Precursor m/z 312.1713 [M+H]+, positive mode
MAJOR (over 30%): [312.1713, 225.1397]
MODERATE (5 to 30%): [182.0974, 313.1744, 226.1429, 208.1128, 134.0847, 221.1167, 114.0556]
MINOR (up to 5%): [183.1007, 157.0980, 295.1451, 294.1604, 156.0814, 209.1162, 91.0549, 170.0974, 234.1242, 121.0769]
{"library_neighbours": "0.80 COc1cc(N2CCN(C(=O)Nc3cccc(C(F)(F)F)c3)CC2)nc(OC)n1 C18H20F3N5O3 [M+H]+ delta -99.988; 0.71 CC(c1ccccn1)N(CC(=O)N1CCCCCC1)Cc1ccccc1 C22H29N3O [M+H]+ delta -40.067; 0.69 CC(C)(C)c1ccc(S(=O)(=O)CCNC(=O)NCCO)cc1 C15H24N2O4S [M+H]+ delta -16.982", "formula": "C18H21N3O2", "fragments": "225.1397 C15H17N2+, 221.1167 C11H15N3O2+, 208.1128 C15H14N+, 182.0974 C13H12N+, 134.0847 C8H10N2+, 114.0556 C5H8NO2+", "smiles": "O=C1OCCN1CCN1CCn2cccc2C1c1ccccc1", "instrument": "Bruker timsTOF Pro 2", "collision_energy": "20 eV", "ccs": "168.2"}
